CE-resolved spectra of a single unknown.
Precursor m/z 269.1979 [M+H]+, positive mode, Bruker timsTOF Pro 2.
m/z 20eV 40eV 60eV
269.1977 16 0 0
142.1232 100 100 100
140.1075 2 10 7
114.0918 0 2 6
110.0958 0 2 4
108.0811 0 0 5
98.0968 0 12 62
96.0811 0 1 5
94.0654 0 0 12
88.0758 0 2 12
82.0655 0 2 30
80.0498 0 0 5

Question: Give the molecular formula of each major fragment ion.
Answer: 142.1232 C8H16NO+; 98.0968 C6H12N+; 94.0654 C6H8N+; 88.0758 C4H10NO+; 82.0655 C5H8N+
Question: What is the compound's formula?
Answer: C13H24N4O2
Question: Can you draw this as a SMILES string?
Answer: CCc1nc(CNCC2CCN(CCO)CC2)no1
